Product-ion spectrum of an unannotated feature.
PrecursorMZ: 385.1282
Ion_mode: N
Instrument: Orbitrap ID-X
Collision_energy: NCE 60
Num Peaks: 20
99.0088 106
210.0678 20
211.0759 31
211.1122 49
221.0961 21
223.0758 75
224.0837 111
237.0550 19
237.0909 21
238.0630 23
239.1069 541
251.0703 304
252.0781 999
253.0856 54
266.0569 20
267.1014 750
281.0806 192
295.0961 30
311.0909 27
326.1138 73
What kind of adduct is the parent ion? [M-H]-. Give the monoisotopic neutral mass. 386.1366. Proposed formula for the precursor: C21H21O7-. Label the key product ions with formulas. 281.0806 C17H13O4-; 267.1014 C17H15O3-; 252.0781 C16H12O3-; 251.0703 C16H11O3-; 239.1069 C16H15O2-; 224.0837 C15H12O2-; 223.0758 C15H11O2-; 99.0088 C4H3O3-. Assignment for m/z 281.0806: C17H13O4-. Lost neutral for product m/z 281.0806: C4H8O3. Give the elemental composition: C21H22O7. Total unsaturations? 11. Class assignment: Lipids and lipid-like molecules > Steroids and steroid derivatives > Oxasteroids and derivatives. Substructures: lactone; ketone; alcohol; methoxy; furan. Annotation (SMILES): COCC1OC(=O)c2coc3c2C1(C)C1=C(C3=O)C2CCC(=O)C2(C)CC1O.
